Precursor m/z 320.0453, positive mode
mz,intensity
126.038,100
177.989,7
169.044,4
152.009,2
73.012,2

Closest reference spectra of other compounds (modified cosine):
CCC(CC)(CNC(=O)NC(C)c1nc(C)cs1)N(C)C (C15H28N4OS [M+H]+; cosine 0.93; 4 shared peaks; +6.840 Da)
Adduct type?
[M+H]+
Identify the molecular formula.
C10H11F2N5OS2
Identify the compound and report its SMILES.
Cc1csc(C(C)NC(=O)Nc2nnc(C(F)F)s2)n1
Which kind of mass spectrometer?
Bruker timsTOF Pro 2
Energy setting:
40 eV
CCS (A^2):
167.1
